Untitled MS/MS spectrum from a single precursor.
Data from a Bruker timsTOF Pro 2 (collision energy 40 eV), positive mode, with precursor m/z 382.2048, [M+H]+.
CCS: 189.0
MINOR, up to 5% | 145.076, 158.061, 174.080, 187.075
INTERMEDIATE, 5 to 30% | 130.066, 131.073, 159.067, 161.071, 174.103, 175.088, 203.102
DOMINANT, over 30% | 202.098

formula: C21H24FN5O
smiles: Cc1nn(C)c(Oc2cccnc2)c1CN1CCN(c2ccccc2F)CC1
